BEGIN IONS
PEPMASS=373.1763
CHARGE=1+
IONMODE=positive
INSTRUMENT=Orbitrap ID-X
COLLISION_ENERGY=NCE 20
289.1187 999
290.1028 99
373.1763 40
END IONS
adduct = [M+H]+
neutral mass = 372.1685
formula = C20H24N2O5
fragments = 289.1187 C15H17N2O4+
class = Pyridines and derivatives / Pyridinecarboxylic acids and derivatives
smiles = CC(C)CC(=O)NCCn1cc(C(=O)O)c(=O)cc1C(O)c1ccccc1
